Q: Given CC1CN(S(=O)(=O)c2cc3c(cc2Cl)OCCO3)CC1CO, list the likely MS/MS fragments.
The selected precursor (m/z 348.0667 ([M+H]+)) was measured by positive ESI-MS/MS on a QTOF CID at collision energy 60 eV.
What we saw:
strong (>30%): 112.9793 [C5H2ClO+] 140.9747 [C6H2ClO2+] 169.0057 [C8H6ClO2+]
medium (5-30%): 77.0387 [C6H5+] 96.0813 [C6H10N+] 185.0008
weak (<5%): 80.0493 [C5H6N+] 138.9945 [C7H4ClO+]
CCS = 170.3
